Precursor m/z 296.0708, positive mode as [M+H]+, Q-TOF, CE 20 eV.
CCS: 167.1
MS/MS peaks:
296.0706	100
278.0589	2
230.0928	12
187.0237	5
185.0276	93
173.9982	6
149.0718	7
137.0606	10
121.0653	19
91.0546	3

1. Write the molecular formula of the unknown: C12H13N3O4S
2. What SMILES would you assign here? COc1ccc(S(=O)(=O)Nc2ccc(O)nn2)cc1C
